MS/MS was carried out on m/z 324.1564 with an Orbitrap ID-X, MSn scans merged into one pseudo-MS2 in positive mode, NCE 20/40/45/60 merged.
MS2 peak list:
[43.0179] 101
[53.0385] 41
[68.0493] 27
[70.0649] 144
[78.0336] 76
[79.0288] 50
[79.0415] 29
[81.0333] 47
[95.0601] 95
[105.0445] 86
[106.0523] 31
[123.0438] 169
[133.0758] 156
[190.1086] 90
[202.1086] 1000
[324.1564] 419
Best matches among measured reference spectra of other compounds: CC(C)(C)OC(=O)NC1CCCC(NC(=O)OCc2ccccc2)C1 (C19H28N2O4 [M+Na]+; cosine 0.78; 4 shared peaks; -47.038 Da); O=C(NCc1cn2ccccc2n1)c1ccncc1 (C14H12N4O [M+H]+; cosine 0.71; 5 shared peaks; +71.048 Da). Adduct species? [M+H]+. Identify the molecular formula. C16H17N7O. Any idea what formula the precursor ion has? C16H18N7O+. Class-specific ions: 70.0649 = pyrrolinium (proline/pyrrolidine immonium). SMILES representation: O=C(NCc1nnc2ccc(N3CCCC3)nn12)c1ccncc1.
